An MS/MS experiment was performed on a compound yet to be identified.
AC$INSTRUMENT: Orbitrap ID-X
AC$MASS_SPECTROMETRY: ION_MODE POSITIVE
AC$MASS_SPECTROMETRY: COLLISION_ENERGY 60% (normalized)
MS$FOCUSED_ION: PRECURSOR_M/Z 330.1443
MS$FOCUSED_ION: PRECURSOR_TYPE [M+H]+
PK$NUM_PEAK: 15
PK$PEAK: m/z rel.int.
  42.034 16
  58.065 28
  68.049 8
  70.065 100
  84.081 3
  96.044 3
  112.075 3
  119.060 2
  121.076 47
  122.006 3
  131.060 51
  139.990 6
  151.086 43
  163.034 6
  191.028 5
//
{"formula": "C17H19N3O4", "groups": "ester, amide, methoxy, benzene ring, pyrazole", "smiles": "COC(=O)c1ccc(C(=O)NCc2nn(C)c3c2COCC3)cc1"}
